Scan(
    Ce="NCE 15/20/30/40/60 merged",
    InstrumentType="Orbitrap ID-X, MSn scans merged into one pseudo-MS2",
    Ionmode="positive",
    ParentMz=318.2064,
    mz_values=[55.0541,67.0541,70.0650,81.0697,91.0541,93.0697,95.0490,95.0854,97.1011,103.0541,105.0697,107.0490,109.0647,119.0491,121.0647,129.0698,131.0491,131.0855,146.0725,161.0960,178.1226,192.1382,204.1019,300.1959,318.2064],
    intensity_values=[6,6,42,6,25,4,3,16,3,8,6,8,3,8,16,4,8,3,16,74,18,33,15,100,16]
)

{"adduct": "[M+H]+", "formula": "C19H27NO3", "smiles": "N1(C(=O)CC2(O)CCCCC2)CCCC1c1ccccc1OC"}
